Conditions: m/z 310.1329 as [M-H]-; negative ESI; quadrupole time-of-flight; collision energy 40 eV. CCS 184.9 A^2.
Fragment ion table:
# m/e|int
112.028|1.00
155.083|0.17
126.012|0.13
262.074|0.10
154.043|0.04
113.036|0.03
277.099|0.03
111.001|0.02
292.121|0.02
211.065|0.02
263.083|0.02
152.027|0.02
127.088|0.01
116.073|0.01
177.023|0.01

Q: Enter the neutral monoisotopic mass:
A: 311.1401
Q: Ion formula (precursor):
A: C15H21ClN3O2-
Q: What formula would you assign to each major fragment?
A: 262.074 C13H13ClN3O-, 155.083 C7H11N2O2-, 126.012 C6H5ClN-
Q: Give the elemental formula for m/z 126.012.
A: C6H5ClN-
Q: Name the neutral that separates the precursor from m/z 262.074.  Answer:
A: C2H8O
Q: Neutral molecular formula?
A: C15H22ClN3O2
Q: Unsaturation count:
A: 6
Q: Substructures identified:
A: amide; aniline nitrogen; benzene ring; aryl chloride
Q: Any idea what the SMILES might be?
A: CCNc1ccc(Cl)cc1C(=O)NC(C(=O)NC)C(C)C
Q: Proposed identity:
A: 2-{[5-chloro-2-(ethylamino)phenyl]formamido}-N,3-dimethylbutanamide
